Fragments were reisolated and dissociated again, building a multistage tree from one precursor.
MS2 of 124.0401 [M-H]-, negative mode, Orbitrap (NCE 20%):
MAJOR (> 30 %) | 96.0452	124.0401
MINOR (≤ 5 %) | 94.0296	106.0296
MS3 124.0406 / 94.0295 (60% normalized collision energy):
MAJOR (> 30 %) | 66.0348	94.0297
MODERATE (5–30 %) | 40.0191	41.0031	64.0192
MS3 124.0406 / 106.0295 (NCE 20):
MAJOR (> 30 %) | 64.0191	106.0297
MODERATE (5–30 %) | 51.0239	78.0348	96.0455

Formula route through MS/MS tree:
C6H6NO2-, minus CH2O gives C5H4NO-
C6H6NO2-, minus H2O gives C6H4NO-
1. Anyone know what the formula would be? C6H7NO2
2. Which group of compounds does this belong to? Hydroxypyridines
3. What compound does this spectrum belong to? 6-(hydroxymethyl)pyridin-3-ol
4. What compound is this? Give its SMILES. OCc1ccc(O)cn1
5. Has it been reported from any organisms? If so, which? Codonopsis pilosula
